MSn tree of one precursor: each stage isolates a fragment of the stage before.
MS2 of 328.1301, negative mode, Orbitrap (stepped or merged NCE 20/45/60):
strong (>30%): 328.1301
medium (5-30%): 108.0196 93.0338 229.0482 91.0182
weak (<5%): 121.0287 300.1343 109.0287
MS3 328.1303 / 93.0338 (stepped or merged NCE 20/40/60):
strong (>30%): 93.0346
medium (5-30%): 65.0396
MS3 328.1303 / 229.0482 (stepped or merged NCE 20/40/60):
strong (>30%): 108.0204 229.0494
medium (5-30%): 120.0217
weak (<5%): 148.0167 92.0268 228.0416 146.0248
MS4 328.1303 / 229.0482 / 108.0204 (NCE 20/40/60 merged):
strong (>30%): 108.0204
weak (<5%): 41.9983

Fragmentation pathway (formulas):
C17H18N3O4-, minus C11H13N3O3 gives C6H5O-
C17H18N3O4-, minus C6H11O gives C11H7N3O3-, minus C7H5O2 gives C4H2N3O-
Precursor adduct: [M-H]-
Neutral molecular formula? C17H19N3O4
Candidate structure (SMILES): O=C(Nc1cnn(CC2CCOCC2)c1)c1ccc2c(c1)OCO2
